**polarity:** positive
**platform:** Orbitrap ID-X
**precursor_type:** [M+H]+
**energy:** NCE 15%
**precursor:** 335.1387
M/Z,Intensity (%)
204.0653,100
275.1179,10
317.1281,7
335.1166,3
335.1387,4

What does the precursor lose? H2O (water) to 317.1281, C2H4O2 (acetic acid) to 275.1179. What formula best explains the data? C20H18N2O3. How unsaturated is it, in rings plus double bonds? 13. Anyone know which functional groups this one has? carboxylic acid, lactam, benzene ring, indole. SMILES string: Cc1[nH]c2ccccc2c1C1c2ccccc2C(=O)N1CCC(=O)O.
